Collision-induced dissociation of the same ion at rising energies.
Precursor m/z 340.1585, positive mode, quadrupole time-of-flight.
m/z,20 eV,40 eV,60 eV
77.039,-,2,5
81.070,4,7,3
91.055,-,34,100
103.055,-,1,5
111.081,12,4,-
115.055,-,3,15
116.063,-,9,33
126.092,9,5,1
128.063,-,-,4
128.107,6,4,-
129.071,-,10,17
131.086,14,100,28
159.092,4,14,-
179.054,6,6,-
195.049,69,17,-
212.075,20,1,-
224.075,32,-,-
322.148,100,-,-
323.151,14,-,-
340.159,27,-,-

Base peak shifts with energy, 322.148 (C17H24NO3S+) first, then 91.055 (C7H7+) at the top of the ramp.
adduct: [M+H]+
fragments: 322.148 C17H24NO3S+, 224.075 C11H14NO2S+, 212.075 C10H14NO2S+, 195.049 C10H11O2S+, 131.086 C10H11+, 129.071 C10H9+, 116.063 C9H8+, 115.055 C9H7+
formula: C17H25NO4S
smiles: O=S(=O)(NCC1(CCO)CCOC1)c1ccc2c(c1)CCCC2
